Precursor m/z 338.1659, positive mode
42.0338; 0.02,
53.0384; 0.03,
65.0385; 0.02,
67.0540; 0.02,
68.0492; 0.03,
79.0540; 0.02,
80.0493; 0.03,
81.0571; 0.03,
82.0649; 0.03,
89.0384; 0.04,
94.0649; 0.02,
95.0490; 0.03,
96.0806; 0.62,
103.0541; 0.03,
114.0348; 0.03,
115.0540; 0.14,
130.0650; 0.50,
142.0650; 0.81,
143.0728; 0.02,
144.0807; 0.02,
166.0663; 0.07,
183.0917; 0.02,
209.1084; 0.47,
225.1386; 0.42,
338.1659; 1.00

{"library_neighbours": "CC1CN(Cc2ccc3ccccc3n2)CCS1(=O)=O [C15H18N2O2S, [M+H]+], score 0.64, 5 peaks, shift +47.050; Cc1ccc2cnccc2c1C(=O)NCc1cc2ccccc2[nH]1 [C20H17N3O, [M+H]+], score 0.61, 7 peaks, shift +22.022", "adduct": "[M+H]+", "formula": "C20H20FN3O", "fragments": "225.1386 C15H17N2+; 209.1084 C11H14FN2O+; 166.0663 C9H9FNO+; 142.0650 C10H8N+; 130.0650 C9H8N+; 114.0348 C5H5FNO+; 96.0806 C6H10N+; 82.0649 C5H8N+", "rdbe": "12", "groups": "tertiary amine; benzene ring; pyridine; pyrrolidine; aryl fluoride", "smiles": "c1(OCC2CCN(Cc3ccnc4ccccc34)C2)ccc(F)cn1", "name": "4-[(3-{[(5-fluoropyridin-2-yl)oxy]methyl}pyrrolidin-1-yl)methyl]quinoline", "instrument": "Orbitrap ID-X, MSn scans merged into one pseudo-MS2", "collision_energy": "merged NCE 20/30/40/60"}
